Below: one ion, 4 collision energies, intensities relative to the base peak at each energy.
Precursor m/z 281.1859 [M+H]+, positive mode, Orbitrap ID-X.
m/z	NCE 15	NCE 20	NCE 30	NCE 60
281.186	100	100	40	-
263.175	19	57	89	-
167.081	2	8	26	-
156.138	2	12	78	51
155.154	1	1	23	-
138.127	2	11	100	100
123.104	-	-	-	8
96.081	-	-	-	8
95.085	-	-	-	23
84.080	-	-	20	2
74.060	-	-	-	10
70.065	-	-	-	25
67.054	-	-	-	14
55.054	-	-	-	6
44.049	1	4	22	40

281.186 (C15H25N2O3+) is most intense at low collision energy but is overtaken by 138.127 (C9H16N+) at high collision energy.
Peak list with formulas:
263.175 C15H23N2O2+; 167.081 C8H11N2O2+; 156.138 C9H18NO+; 138.127 C9H16N+; 95.085 C7H11+; 84.080 C5H10N+; 70.065 C4H8N+; 67.054 C5H7+
What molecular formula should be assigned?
C15H24N2O3
Write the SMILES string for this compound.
C1OCCc2onc(CN3CCC(C(C)(C)O)CC3)c21
